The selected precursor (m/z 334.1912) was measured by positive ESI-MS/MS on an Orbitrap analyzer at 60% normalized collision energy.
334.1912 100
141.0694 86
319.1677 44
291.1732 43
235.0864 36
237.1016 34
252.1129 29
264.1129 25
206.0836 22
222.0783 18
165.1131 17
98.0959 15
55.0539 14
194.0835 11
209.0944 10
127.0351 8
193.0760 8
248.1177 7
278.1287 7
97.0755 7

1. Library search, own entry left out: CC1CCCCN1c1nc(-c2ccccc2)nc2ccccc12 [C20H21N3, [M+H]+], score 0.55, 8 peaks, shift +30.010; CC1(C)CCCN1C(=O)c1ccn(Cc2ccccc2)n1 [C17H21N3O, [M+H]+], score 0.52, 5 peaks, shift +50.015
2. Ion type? [M+H]+
3. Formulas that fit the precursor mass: C21H23N3O (-0.6 ppm), C8H22F3N9O2 (-2.8 ppm), C9H26F2N7O2P (-4.3 ppm); 13 CHNOPSFCl formulas within 5 ppm
4. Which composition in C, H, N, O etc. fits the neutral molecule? C21H23N3O
5. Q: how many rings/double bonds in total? 12
6. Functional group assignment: methoxy; benzene ring; piperidine; pyrimidine
7. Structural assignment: COc1ccc(-c2nc(N3CCCC(C)C3)c3ccccc3n2)cc1
